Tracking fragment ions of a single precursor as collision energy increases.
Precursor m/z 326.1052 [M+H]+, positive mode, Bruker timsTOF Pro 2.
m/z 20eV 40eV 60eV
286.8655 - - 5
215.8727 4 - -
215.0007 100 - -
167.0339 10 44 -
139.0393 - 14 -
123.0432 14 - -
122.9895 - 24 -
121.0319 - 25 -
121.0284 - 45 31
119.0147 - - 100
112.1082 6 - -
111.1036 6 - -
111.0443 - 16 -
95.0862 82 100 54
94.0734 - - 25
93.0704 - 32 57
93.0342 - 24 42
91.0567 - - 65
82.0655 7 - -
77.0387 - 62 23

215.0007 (C8H7O5S+) dominates at low energy and 119.0147 (C4H7O2S+) at high energy.
Deduce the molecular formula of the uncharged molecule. C15H19NO5S. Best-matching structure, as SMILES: COc1cc(C(=O)O)ccc1S(=O)(=O)NC1CCCC2CC21. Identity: rac-4-{[(1R,6S)-bicyclo[4.1.0]heptan-2-yl]sulfamoyl}-3-methoxybenzoic acid.
